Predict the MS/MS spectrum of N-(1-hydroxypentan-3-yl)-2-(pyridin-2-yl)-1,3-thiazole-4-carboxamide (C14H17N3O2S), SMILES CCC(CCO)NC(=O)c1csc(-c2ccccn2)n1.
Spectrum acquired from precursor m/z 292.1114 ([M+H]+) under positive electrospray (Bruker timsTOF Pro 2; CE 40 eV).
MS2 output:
78.035  4 C5H4N+
122.007  3
161.018  42 C8H5N2S+
188.028  7 C9H6N3S+
189.012  100 C9H5N2OS+
207.024  4
CCS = 168.4
